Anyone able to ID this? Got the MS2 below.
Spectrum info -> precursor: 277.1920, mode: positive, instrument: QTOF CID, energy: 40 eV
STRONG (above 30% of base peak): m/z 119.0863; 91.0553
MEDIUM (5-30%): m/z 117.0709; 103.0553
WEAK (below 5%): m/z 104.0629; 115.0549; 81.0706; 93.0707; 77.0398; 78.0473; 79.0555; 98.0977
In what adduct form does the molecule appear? [M+H]+
Precursor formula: C16H25N2O2+
m/z 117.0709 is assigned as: C9H9+
How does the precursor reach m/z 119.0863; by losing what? C7H14N2O2
What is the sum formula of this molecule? C16H24N2O2
Number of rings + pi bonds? 6
What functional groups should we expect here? alcohol, urea, benzene ring
Top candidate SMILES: CCc1ccccc1CNC(=O)NC1CCC(O)CC1
